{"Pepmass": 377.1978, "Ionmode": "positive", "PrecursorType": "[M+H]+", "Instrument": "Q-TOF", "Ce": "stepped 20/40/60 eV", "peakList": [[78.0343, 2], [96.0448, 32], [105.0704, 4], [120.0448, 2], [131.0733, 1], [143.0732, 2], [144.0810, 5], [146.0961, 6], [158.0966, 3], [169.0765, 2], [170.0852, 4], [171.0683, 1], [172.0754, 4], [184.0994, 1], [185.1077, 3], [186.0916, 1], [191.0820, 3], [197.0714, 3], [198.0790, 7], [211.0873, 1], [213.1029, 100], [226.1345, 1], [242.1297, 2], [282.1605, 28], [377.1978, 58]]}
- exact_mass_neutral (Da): 376.1899
- Write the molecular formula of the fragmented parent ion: C22H25N4O2+
- Which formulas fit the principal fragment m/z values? 282.1605 C17H20N3O+, 213.1029 C13H13N2O+, 198.0790 C12H10N2O+, 185.1077 C12H13N2+, 170.0852 C11H10N2+, 105.0704 C8H9+, 96.0448 C5H6NO+
- Which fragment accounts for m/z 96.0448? C5H6NO+
- The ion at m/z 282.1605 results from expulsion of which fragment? C5H5NO
- Write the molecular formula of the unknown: C22H24N4O2
- Calc. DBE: 13
- List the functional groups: amide, benzene ring, pyridine, pyrrolidine, pyrazole
- Give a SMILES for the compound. Cc1ccc(C)c(-n2ncc(C(=O)N3CCC(Oc4cccnc4)C3)c2C)c1
- Name: 3-({1-[1-(2,5-dimethylphenyl)-5-methyl-1H-pyrazole-4-carbonyl]pyrrolidin-3-yl}oxy)pyridine
